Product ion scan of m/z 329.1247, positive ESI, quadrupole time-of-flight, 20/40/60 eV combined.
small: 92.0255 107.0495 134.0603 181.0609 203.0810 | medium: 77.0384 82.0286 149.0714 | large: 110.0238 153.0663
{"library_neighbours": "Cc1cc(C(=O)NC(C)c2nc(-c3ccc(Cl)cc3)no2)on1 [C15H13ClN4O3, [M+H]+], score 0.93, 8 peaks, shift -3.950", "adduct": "[M+H]+", "neutral_mass": "328.1172", "formula": "C16H16N4O4", "diagnostic_ions": "77.0384 = phenyl", "smiles": "COc1cccc(-c2noc(C(C)NC(=O)c3cc(C)no3)n2)c1"}
